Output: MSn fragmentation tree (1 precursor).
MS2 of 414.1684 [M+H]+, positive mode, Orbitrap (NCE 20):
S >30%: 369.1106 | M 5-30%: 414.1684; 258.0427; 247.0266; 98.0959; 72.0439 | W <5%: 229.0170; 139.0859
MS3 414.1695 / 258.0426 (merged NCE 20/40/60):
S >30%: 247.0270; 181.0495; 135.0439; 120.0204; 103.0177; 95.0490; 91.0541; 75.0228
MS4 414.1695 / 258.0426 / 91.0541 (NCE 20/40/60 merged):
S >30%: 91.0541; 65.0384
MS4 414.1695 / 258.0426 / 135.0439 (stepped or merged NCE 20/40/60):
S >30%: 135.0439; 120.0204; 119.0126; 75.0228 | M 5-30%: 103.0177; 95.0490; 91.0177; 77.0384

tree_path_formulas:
C18H28N3O6S+, minus C8H16N2O gives C10H12NO5S+, minus C3H5NO5S gives C7H7+
C18H28N3O6S+, minus C8H16N2O gives C10H12NO5S+, minus C2H5NO3S gives C8H7O2+
Q: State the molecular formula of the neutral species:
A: C18H27N3O6S
Q: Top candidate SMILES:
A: COC(=O)c1ccc(OC)c(S(=O)(=O)NCC2CCN(C(=O)N(C)C)CC2)c1
